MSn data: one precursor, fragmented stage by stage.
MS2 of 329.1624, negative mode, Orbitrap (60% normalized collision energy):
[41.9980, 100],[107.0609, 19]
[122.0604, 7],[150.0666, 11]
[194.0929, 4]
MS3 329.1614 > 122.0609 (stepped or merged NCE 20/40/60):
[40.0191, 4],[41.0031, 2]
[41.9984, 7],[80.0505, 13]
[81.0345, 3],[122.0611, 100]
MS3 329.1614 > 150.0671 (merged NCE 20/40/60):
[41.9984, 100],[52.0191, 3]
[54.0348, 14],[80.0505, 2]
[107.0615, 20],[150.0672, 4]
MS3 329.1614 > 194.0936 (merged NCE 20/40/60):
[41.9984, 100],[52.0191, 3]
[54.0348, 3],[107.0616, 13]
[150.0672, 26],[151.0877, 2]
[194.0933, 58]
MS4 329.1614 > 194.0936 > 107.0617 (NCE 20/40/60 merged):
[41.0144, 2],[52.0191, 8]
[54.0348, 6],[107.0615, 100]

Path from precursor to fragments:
C17H21N4O3- -(C10H13N3O2)-> C7H8NO-
C17H21N4O3- -(C10H13NO2)-> C7H8N3O-
C17H21N4O3- -(C8H9NO)-> C9H12N3O2- -(C3H5NO2)-> C6H7N2-
Ion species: [M-H]-. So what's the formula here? C17H22N4O3. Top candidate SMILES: Cc1cc(C)c(CNC(=O)c2n[nH]c3c2CC(C)OC3C)c(=O)[nH]1.
